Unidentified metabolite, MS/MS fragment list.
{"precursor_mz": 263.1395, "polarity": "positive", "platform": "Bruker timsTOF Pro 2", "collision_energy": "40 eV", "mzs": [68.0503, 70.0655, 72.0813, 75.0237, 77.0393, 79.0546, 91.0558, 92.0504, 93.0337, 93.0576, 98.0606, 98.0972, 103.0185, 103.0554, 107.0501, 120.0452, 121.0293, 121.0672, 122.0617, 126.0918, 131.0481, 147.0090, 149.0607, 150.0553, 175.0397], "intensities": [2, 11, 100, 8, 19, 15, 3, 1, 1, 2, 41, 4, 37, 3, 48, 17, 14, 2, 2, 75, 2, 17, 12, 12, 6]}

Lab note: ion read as [M+H]+, so M = 263.1395 - 1.0073 = 262.1322 Da.
Filtering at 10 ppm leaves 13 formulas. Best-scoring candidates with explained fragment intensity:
C7H18N8OS -0.8 ppm, 85%
C14H18N2O3 +1.8 ppm, 99%
C9H19ClN6O +5.1 ppm, 69%
C8H19N6O2P +5.8 ppm, 83%
C7H15FN8O2 +7.7 ppm, 79%
A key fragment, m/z 103.0554, matches C8H7+ derived from C14H18N2O3 and has no counterpart in C7H18N8OS.
Fragment-based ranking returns C14H18N2O3; error = +1.8 ppm, RDBE = 7.
With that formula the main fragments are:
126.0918 C7H12NO+, loss of C7H7NO2
121.0293 C7H5O2+, loss of C7H14N2O
120.0452 C7H6NO+, loss of C7H13NO2
107.0501 C7H7O+, loss of C7H12N2O2
103.0185 C7H3O+, loss of C7H16N2O2
98.0606 C5H8NO+, loss of C9H11NO2
79.0546 C6H7+, loss of C8H12N2O3
77.0393 C6H5+, loss of C8H14N2O3; phenyl
72.0813 C4H10N+, loss of C10H9NO3
Each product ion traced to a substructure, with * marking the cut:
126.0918 *CCC(=O)N(C)C1CC1
121.0293 *Oc1ccc(C(*)=O)cc1
120.0452 *c1ccc(C(N)=O)cc1
107.0501 *COc1ccc(*)cc1
Best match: CN(C(=O)CCOc1ccc(C(N)=O)cc1)C1CC1 [C14H18N2O3]
